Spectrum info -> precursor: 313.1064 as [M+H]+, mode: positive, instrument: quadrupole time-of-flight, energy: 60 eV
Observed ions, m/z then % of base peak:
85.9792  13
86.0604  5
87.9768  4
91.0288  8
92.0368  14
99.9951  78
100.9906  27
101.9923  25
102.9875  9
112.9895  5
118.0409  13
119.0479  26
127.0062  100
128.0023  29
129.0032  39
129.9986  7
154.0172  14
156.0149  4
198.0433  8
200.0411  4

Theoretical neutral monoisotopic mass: 312.0989
Formula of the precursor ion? C13H18ClN4O3+
Major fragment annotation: 198.0433 C8H9ClN3O+; 154.0172 C6H5ClN3+; 128.0023 C4H3ClN3+
Formula: C13H17ClN4O3
SMILES: O=C(c1nc(N2CCOCC2)ncc1Cl)N1CCOCC1
